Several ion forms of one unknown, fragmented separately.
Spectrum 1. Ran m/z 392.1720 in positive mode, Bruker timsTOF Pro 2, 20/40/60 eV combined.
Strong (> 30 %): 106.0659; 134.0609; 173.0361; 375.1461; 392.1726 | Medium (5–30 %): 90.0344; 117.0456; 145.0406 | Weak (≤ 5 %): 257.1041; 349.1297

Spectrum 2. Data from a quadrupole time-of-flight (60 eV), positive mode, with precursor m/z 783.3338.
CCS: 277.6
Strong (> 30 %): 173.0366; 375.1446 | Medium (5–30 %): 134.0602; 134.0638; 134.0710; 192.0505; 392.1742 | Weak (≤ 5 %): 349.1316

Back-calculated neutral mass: 391.1647 from 392.1720 as [M+H]+; 391.1633 from 783.3338 as [2M+H]+.
1. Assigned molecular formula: C21H21N5O3
2. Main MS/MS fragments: from the [2M+H]+ precursor, 375.1446 C21H19N4O3+, 134.0602 C8H8NO+
3. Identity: 4-({4-[4-(1,2,4-oxadiazol-3-yl)benzoyl]piperazin-1-yl}methyl)benzamide
4. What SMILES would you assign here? NC(=O)c1ccc(CN2CCN(C(=O)c3ccc(-c4ncon4)cc3)CC2)cc1
